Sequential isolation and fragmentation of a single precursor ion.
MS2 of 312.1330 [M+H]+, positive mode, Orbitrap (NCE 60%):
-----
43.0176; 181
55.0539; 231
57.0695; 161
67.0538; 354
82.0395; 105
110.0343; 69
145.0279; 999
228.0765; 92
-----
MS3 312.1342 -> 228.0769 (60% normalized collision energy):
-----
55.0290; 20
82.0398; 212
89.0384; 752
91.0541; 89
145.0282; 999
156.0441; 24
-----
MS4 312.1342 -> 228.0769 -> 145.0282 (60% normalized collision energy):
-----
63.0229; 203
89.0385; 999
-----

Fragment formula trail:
C17H18N3O3+ -(C5H8O)-> C12H10N3O2+ -(C3H5N3)-> C9H5O2+
{"formula": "C17H17N3O3", "smiles": "C1COCCC1n1cc(NC(=O)c2cc3ccccc3o2)cn1"}
